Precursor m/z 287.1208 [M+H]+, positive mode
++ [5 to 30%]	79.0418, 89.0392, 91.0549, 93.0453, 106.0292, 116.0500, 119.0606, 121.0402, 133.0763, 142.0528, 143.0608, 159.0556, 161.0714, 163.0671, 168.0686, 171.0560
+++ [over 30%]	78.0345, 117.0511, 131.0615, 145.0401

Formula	C13H16F2N2O3
Name	2-[2-(difluoromethyl)-2,6-dimethylmorpholin-4-yl]pyridine-3-carboxylic acid
Smiles	CC1CN(c2ncccc2C(=O)O)CC(C)(C(F)F)O1
Instrument	Bruker timsTOF Pro 2
Collision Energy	60 eV
Ccs	158.9
